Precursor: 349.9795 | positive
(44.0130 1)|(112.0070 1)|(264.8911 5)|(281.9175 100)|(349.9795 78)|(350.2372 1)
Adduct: [M+H]+
Formula: C12H13ClINO
Fragments: 281.9175 C7H6ClINO+, 264.8911 C7H3ClIO+
Smiles: O=C(NC1CCCC1)c1cc(I)ccc1Cl
Name: 2-chloro-N-cyclopentyl-5-iodobenzamide
Instrument: Orbitrap ID-X
Collision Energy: 20% (normalized)
